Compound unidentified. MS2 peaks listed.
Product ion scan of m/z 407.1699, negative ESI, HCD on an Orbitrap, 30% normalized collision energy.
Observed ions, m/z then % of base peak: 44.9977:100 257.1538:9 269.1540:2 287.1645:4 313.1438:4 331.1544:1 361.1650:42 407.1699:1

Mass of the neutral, [M+HCOO]- basis: 407.1699 - 44.9982 = 362.1717 Da
The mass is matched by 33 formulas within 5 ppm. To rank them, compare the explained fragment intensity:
C10H24F2N6O6 -2.3 ppm, 39%
C20H26O6 -3.4 ppm, 39%
C11H28FN4O6P -3.7 ppm, 39%
C16H22F4N4O -3.5 ppm, 36%
C11H28F2N6OS2 -4.7 ppm, 36%
Parsimony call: C20H26O6 (-3.4 ppm, RDBE 8) beats C10H24F2N6O6, which covers the fragments equally but needs more heteroatom kinds.
Fragment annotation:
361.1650 C20H25O6-, loss of formic acid from the adduct (CH2O2)
313.1438 C19H21O4-, loss of C2H6O4
287.1645 C18H23O3-, loss of C3H4O5
257.1538 C17H21O2-, loss of C4H6O6
44.9977 CHO2-, loss of C20H26O6
Name: Nodosin; Formula: C20H26O6; SMILES: C=C1C(=O)C23CC1CC(O)C2C12COC(O)C1C(C)(C)CCC2OC3=O
